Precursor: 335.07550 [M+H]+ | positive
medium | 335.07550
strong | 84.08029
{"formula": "C16H19BrN2O", "precursor_ion": "C16H20BrN2O+", "fragments": "84.08029 C5H10N+", "smiles": "CC(=O)n1cc(CC2CCCN2C)c2cc(Br)ccc21", "instrument": "Orbitrap ID-X", "collision_energy": "NCE 20"}
